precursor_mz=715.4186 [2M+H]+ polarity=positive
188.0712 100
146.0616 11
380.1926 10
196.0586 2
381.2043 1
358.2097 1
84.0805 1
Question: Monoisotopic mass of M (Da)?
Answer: 357.2052
Question: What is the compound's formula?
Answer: C20H27N3O3
Question: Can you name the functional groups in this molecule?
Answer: amide; benzene ring; piperidine
Question: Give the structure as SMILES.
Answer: CC(=O)N1CCc2cc(C(=O)N3CCCC(NC(=O)C(C)C)C3)ccc21
Question: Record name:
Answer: N-[1-(1-acetyl-2,3-dihydro-1H-indole-5-carbonyl)piperidin-3-yl]-2-methylpropanamide
Question: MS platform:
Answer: Bruker timsTOF Pro 2
Question: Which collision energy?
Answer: 60 eV
Question: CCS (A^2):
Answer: 263.9
